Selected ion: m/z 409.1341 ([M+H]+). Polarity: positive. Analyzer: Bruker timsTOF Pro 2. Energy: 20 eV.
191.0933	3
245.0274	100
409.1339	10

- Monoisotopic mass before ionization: 408.1256
- So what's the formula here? C21H20N4O3S
- Fragment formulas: 245.0274 C13H9O3S+
- What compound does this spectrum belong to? 2-{4-[5-(2,3-dihydro-1,4-benzodioxin-6-yl)thiophene-2-carbonyl]piperazin-1-yl}pyrimidine
- Which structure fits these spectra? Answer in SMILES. O=C(c1ccc(-c2ccc3c(c2)OCCO3)s1)N1CCN(c2ncccn2)CC1
